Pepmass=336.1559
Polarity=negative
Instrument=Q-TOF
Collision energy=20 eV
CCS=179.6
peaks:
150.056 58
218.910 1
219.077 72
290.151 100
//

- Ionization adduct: [M+HCOO]-
- Monoisotopic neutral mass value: 291.1583
- Formulas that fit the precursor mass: C15H21N3O3 (-2.0 ppm), C8H18FN9O2 (+3.3 ppm), C13H26NO4P (-7.7 ppm); 14 CHNOPSFCl formulas within 10 ppm
- what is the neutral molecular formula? C15H21N3O3
- Give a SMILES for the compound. CC(=O)Nc1cccc(OCCNC(=O)N2CCCC2)c1
